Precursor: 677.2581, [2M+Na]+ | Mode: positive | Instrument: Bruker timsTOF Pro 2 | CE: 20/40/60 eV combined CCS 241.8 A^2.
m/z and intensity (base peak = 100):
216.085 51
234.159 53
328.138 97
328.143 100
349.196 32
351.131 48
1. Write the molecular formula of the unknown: C16H17N5O3
2. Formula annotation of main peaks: 216.085 C8H11N5NaO+
3. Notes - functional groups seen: amide; methoxy; benzene ring; pyrazole
4. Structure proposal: COc1ccccc1-n1ncc(C(=O)NC(C)c2ncon2)c1C
